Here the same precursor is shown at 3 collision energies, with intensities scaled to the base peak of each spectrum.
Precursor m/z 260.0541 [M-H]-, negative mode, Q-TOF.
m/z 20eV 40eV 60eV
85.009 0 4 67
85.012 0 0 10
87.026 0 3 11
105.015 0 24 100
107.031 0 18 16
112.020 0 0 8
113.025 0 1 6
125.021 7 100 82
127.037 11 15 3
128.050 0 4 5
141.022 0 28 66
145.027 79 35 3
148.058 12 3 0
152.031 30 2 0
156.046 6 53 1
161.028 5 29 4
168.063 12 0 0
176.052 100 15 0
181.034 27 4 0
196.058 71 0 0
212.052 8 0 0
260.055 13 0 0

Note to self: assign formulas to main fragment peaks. 196.058 C10H8F2NO-; 181.034 C9H5F2NO-; 176.052 C10H7FNO-; 168.063 C9H8F2N-; 152.031 C8H4F2N-; 145.027 C7H4F3-; 127.037 C7H5F2-; 125.021 C7H3F2-
What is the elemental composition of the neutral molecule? C11H10F3NO3
Which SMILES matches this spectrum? CC(NC(=O)c1cc(C(F)F)ccc1F)C(=O)O
